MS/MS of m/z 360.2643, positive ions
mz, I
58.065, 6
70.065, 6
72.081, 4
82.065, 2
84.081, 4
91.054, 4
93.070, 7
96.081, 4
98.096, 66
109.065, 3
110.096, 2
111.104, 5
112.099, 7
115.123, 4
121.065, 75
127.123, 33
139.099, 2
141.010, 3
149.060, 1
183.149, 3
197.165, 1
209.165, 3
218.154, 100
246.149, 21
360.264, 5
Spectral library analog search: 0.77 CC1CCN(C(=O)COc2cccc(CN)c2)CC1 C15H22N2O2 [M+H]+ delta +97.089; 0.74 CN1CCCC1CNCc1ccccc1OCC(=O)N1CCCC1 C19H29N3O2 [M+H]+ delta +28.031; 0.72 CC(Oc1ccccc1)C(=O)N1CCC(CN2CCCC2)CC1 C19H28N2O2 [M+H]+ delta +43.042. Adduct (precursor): [M+H]+. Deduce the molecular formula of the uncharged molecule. C21H33N3O2. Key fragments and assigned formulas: 218.154 C14H20NO+, 121.065 C8H9O+, 98.096 C6H12N+. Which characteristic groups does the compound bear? amide, tertiary amine, benzene ring, piperidine, piperazine. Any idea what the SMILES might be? Cc1ccccc1OCC(=O)N1CCC(CN2CCN(C)CC2C)CC1. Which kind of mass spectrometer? Orbitrap ID-X. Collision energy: 45% (normalized).
